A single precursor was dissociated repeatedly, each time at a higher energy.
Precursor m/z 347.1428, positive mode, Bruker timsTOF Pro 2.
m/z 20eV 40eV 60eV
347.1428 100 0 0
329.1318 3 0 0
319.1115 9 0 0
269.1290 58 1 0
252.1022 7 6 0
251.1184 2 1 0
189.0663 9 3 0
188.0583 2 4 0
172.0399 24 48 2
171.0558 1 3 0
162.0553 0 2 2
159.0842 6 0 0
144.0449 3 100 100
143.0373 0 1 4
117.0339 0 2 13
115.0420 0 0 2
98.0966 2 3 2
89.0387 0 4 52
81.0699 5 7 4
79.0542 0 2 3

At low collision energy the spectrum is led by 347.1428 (C18H23N2O3S+); at high energy, 144.0449 (C9H6NO+) takes over.
Adduct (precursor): [M+H]+. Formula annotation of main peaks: 269.1290 C16H17N2O2+, 172.0399 C10H6NO2+, 144.0449 C9H6NO+. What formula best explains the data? C18H22N2O3S. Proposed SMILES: O=S(CC)C1CCCCC1NC(=O)c1cc2ccccc2c(=O)[nH]1.
